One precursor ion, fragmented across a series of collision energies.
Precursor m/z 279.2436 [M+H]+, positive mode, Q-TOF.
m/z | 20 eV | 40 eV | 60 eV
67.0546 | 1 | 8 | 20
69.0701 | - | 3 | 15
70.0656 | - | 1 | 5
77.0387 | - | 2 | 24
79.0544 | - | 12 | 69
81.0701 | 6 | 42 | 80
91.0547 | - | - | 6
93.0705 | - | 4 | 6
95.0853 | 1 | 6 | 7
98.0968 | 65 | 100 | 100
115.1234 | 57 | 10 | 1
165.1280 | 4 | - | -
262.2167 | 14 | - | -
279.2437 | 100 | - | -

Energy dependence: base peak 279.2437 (C17H31N2O+) at low CE -> 98.0968 (C6H12N+) at high CE.
FRAGMENTS	262.2167 C17H28NO+; 115.1234 C6H15N2+; 98.0968 C6H12N+; 81.0701 C6H9+; 79.0544 C6H7+; 77.0387 C6H5+; 69.0701 C5H9+; 67.0546 C5H7+
FORMULA	C17H30N2O
SMILES	CC1CCN(C(=O)CC(C2CCC2)C2CCC2)CC1N
NAME	rac-1-[(3R,4R)-3-amino-4-methylpiperidin-1-yl]-3,3-dicyclobutylpropan-1-one
